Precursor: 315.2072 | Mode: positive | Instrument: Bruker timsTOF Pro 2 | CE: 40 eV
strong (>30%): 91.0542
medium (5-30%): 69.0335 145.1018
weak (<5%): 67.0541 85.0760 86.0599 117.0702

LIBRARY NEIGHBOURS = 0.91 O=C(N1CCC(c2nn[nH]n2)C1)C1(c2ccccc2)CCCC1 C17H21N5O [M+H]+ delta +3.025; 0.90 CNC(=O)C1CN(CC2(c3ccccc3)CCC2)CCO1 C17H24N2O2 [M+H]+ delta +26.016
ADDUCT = [M+H]+
NEUTRAL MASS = 314.1994
FORMULA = C19H26N2O2
FRAGMENTS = 145.1018 C11H13+, 91.0542 C7H7+, 86.0599 C4H8NO+, 69.0335 C4H5O+
SMILES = O=C(CCCNC(=O)C1CC1)NC(c1ccccc1)C1CCC1
